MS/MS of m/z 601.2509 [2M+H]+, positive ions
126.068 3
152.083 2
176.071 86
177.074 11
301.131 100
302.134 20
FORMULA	C15H16N4O3
FRAGMENTS	301.131 C15H17N4O3+; 176.071 C10H10NO2+
SMILES	CC(NC(=O)Cn1cccn1)c1ccc2c(c1)NC(=O)CO2
INSTRUMENT	Bruker timsTOF Pro 2
COLLISION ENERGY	20 eV
CCS	225.1
